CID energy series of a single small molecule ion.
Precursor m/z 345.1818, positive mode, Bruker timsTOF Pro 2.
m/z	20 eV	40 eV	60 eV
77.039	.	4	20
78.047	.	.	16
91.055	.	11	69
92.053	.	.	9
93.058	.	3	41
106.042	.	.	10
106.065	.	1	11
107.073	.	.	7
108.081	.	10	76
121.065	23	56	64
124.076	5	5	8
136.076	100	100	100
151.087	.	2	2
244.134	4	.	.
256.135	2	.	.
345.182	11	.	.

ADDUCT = [M+H]+
FRAGMENTS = 136.076 C8H10NO+, 121.065 C8H9O+, 108.081 C7H10N+, 106.065 C7H8N+, 93.058 C6H7N+, 91.055 C7H7+, 78.047 C6H6+, 77.039 C6H5+
FORMULA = C19H24N2O4
SMILES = C(NC(=O)C(C)OCc1cccc(OC)c1)c1c(C)cc(C)[nH]c1=O
